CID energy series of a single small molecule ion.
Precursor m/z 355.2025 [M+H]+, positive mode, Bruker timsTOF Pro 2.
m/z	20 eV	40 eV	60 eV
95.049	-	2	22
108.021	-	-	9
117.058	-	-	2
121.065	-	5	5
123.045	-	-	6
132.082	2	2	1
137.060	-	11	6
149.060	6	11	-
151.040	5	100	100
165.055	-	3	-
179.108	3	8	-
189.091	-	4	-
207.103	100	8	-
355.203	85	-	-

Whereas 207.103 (C12H15O3+) is the most intense fragment under gentle conditions, 151.040 (C8H7O3+) prevails under harsh ones.
What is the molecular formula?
C21H26N2O3
Structural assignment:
COc1ccc(C(=O)NCC2(c3ccccn3)CC2)c(OCC(C)C)c1
